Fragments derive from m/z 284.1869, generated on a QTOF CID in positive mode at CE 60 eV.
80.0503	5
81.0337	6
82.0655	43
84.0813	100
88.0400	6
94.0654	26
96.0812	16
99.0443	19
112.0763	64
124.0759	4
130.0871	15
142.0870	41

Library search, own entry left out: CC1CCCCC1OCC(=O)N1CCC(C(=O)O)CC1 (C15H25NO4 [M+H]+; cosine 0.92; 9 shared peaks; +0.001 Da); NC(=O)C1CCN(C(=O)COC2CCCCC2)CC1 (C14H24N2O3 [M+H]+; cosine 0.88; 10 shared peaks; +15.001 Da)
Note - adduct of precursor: [M+H]+
What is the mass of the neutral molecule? 283.1784
Formula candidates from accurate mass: C15H25NO4 (+4.5 ppm), C13H27F2NOS (+5.2 ppm), C9H26N5O3P (+8.1 ppm), C8H22FN7O3 (+9.9 ppm); 12 CHNOPSFCl formulas within 10 ppm
Which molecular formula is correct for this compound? C15H25NO4
MS2 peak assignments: 112.0763 C6H10NO+; 84.0813 C5H10N+; 82.0655 C5H8N+
Tentative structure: CC1CCCC(OCC(=O)N2CCC(C(=O)O)CC2)C1
